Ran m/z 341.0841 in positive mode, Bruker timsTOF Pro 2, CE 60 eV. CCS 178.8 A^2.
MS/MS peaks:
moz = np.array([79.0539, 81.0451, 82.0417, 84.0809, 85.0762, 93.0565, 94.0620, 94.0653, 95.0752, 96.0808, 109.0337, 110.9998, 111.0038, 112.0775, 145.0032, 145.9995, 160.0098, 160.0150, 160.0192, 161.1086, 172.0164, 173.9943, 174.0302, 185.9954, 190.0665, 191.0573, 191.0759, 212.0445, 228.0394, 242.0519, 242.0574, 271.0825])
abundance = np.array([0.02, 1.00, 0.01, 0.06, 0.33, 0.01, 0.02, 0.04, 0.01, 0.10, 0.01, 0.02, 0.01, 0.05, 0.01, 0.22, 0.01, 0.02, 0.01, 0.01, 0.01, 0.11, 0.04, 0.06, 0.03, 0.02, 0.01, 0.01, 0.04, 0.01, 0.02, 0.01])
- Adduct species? [M+H]+
- What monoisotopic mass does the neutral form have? 340.0761
- State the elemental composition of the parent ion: C14H18ClN4O2S+
- Main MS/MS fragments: 85.0762 C4H9N2+; 84.0809 C5H10N+; 81.0451 C4H5N2+
- Which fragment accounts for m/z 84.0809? C5H10N+
- How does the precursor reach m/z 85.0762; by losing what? C10H9ClN2O2S
- What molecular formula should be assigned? C14H17ClN4O2S
- Double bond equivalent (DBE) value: 8
- What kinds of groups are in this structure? tertiary amine; sulfonamide; benzene ring; piperazine; imidazole; aryl chloride
- Give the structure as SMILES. O=S(=O)(c1cccc(Cl)c1)N1CCN(Cc2cnc[nH]2)CC1
